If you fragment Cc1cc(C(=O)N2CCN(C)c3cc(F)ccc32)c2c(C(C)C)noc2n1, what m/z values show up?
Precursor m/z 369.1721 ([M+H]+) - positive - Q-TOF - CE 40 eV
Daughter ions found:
151.067 : 103
165.083 : 51
166.091 : 1000
CCS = 184.1
